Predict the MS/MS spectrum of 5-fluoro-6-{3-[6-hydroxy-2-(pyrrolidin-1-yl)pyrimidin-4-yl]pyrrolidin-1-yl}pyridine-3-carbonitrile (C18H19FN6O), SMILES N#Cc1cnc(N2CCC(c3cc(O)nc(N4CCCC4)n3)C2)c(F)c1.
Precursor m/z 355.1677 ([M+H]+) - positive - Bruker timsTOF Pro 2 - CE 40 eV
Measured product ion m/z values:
206.1295: 100
218.1300: 47
150.0473: 31
355.1694: 26
122.0604: 19
97.0763: 17
242.0729: 16
110.0601: 9
214.0771: 8
166.0980: 6
259.0990: 6
147.0550: 5
Ion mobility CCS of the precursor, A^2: 184.5
